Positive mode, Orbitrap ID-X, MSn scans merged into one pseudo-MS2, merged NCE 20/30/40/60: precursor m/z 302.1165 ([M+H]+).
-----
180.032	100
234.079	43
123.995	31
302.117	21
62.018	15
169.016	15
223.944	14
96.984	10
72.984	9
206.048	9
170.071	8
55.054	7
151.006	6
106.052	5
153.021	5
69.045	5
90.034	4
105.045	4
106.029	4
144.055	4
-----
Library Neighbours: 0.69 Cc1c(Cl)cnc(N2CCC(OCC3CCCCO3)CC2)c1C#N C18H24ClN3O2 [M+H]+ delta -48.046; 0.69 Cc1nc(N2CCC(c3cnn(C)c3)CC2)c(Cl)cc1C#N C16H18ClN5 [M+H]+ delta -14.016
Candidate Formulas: C15H16ClN5 (-0.7 ppm), C12H19N3O4S (-1.3 ppm), C12H16F5NO2 (-3.0 ppm), C13H20FN3S2 (+3.2 ppm), C13H20NO5P (+4.4 ppm); 20 CHNOPSFCl formulas within 5 ppm
Formula: C15H16ClN5
Smiles: Cc1nc(N2CCC(n3ccnc3)CC2)c(Cl)cc1C#N
